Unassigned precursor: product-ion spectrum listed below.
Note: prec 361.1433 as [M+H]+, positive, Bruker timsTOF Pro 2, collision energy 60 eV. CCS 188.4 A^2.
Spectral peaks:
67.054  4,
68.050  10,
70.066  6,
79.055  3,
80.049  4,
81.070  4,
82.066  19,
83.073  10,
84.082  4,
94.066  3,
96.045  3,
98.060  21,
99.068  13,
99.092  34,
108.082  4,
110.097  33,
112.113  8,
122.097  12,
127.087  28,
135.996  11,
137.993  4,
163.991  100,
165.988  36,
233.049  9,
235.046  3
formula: C18H21ClN4O2
smiles: CN1CCC(N2CCC(NC(=O)c3cc(C#N)ccc3Cl)CC2)C1=O
